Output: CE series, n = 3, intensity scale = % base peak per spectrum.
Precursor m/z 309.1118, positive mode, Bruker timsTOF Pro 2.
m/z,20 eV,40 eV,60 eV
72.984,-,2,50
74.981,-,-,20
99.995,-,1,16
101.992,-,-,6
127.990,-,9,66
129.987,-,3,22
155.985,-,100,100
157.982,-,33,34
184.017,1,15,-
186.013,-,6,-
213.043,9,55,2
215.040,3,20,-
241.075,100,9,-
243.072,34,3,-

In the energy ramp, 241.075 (C11H14ClN2O2+) starts as the base peak and 155.985 (C6H3ClNO2+) ends as it.
1. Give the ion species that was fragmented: [M+H]+
2. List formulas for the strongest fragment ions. 241.075 C11H14ClN2O2+, 213.043 C9H10ClN2O2+, 184.017 C8H7ClNO2+, 155.985 C6H3ClNO2+, 127.990 C5H3ClNO+, 99.995 C4H3ClN+
3. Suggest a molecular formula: C14H17ClN4O2
4. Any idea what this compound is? 5-chloro-6-ethoxy-N-[1-(1H-imidazol-1-yl)propan-2-yl]pyridine-3-carboxamide
5. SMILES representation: n1(CC(C)NC(=O)c2cnc(OCC)c(Cl)c2)ccnc1
